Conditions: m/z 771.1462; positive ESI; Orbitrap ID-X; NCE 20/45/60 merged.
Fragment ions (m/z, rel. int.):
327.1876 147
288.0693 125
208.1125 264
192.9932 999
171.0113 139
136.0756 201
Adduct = [M+Na]+
Neutral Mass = 748.1583
Precursor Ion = C37H36N2NaO9S3+
Fragments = 208.1125 C15H14N+, 192.9932 C7H6NaO3S+, 171.0113 C7H7O3S+
Formula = C37H36N2O9S3
Rdbe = 21
Class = Benzene and substituted derivatives / Phenylmethylamines
Groups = aniline nitrogen; sulfonic acid; benzene ring
Smiles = CCN(Cc1cccc(S(=O)(=O)[O-])c1)c1ccc(C(=C2C=CC(=[N+](CC)Cc3cccc(S(=O)(=O)O)c3)C=C2)c2ccccc2S(=O)(=O)O)cc1
Name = Brillant blue
